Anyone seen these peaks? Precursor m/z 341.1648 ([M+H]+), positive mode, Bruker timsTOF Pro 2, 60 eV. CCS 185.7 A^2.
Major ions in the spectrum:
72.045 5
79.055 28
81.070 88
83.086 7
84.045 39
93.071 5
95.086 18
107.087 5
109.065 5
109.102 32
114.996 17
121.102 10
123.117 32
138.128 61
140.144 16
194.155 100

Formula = C15H24N4O3S
Smiles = n1(CCC(=O)N2CC(C)(C)C3CCCC32)cc(S(N)(=O)=O)cn1
